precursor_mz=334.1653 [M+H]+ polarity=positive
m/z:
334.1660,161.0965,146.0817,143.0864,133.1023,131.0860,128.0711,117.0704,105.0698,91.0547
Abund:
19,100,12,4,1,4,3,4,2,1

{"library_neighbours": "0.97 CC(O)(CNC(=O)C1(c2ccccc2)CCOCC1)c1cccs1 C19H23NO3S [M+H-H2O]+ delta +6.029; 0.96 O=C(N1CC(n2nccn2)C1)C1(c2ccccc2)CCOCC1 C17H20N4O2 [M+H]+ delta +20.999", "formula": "C18H23NO5", "fragments": "161.0965 C11H13O+; 146.0817 C6H12NO3+; 143.0864 C11H11+", "smiles": "O1CCN(C(=O)C2(c3ccccc3)CCOCC2)CC1CC(=O)O", "instrument": "Bruker timsTOF Pro 2", "collision_energy": "20 eV", "ccs": "170.5"}
